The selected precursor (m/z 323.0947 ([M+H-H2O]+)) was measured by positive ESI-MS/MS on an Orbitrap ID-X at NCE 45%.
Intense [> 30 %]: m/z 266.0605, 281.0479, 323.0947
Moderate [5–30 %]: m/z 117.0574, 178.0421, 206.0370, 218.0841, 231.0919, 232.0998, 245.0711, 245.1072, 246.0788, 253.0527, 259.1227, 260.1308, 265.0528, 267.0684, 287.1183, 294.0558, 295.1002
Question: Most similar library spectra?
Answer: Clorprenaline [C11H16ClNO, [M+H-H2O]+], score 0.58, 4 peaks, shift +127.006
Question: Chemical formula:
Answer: C19H17ClN2O2
Question: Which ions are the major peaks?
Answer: 294.0558 C17H11ClN2O+; 281.0479 C16H10ClN2O+; 246.0788 C16H10N2O+; 245.0711 C16H9N2O+; 232.0998 C16H12N2+; 218.0841 C15H10N2+; 206.0370 C11H9ClNO+; 178.0421 C10H9ClN+
Question: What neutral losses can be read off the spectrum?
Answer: C3H6 (propene) to 281.0479
Question: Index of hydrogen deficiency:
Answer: 12
Question: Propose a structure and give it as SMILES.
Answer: CCCN1C(=O)C(O)(c2c[nH]c3ccccc23)c2cc(Cl)ccc21
Question: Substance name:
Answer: 5-chloro-1-propyl-3-hydroxy-1,3-dihydro-3,3'-(1'H,2H)-bisindol-2-one
